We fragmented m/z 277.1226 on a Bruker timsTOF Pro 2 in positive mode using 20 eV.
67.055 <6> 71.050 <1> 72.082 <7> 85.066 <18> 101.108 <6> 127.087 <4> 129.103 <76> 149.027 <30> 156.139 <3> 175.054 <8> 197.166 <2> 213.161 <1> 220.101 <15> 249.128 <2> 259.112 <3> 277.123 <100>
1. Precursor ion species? [M+H]+
2. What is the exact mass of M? 276.1144
3. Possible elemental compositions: C10H18FN4O2P (+0.7 ppm), C13H22Cl2N2 (-2.5 ppm), C11H20N2O4S (+3.4 ppm), C6H18F2N6O2S (-9.7 ppm); 26 CHNOPSFCl formulas within 10 ppm
4. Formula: C11H20N2O4S
5. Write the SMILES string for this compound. CC1(C)CNC(=O)C1NS(=O)(=O)CC1CCCO1
6. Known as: N-(4,4-dimethyl-2-oxopyrrolidin-3-yl)-1-(oxolan-2-yl)methanesulfonamide
